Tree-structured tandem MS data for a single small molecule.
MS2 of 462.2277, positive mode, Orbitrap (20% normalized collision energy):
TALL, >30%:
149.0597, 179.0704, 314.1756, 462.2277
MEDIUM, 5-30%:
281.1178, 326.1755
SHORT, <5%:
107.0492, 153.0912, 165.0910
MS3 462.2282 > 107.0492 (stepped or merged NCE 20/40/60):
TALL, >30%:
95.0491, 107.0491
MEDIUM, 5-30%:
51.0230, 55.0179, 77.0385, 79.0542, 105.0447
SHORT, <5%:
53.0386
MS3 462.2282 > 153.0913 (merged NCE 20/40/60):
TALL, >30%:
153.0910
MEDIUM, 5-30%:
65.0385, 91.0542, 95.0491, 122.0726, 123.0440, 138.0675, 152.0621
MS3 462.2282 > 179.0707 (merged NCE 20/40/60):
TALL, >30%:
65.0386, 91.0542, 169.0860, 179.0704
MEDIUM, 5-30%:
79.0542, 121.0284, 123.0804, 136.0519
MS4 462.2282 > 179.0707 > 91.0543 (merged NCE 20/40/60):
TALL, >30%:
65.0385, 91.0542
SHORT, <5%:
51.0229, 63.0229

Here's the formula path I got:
C28H32NO5+ -(C21H25NO4)-> C7H7O+
C28H32NO5+ -(C19H19NO3)-> C9H13O2+
C28H32NO5+ -(C18H21NO2)-> C10H11O3+ -(C3H4O3)-> C7H7+
Adduct	[M+H]+
Formula	C28H31NO5
Smiles	COc1cc(C(=O)N(CCCc2ccccc2)Cc2ccc(CC(=O)O)cc2)cc(OC)c1C
